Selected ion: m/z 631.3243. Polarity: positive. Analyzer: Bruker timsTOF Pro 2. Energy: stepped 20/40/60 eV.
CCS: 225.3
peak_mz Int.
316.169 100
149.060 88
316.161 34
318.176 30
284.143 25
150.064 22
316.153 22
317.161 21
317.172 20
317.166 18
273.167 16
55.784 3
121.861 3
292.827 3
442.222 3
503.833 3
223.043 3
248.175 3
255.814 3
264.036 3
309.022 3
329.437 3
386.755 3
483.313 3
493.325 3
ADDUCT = [2M+H]+
NEUTRAL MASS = 315.1583
FORMULA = C17H21N3O3
FRAGMENTS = 149.060 C9H9O2+
GROUPS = ester; amide; methoxy; benzene ring; pyrazole
SMILES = COC(=O)c1cccc(CNC(=O)c2cc(C(C)C)n(C)n2)c1
